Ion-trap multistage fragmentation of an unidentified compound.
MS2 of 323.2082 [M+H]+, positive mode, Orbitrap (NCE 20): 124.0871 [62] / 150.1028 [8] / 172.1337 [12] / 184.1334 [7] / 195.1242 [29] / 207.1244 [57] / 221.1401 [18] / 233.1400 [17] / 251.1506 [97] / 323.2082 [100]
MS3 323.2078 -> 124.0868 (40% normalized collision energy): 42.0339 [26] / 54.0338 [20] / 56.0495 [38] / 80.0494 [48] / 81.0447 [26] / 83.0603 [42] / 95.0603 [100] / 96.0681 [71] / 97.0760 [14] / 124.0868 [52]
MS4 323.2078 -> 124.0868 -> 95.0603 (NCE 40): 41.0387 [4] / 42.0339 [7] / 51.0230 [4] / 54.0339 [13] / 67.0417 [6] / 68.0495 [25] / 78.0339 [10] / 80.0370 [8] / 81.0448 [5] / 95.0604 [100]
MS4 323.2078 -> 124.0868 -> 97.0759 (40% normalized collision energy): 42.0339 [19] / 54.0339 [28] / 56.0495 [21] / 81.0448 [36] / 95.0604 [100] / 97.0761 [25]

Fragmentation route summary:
C16H27N4O3+ -(C10H17NO3)-> C6H10N3+ -(CH3N)-> C5H7N2+
C16H27N4O3+ -(C10H17NO3)-> C6H10N3+ -(CHN)-> C5H9N2+
Formula	C16H26N4O3
Smiles	Cc1cc(N2CCC(N3CC(CO)OC(C)(C)C3)C2=O)n(C)n1
